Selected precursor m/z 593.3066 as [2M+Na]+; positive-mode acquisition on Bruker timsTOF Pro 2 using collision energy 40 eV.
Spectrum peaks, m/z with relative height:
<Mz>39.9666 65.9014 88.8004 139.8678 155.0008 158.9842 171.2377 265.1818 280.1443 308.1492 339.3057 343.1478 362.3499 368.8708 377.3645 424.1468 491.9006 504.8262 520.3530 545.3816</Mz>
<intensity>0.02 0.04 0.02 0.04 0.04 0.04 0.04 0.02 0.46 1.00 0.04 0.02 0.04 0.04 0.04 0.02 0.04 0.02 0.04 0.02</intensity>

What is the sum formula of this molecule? C15H19N5O. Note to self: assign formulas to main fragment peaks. 308.1492 C15H19N5NaO+.
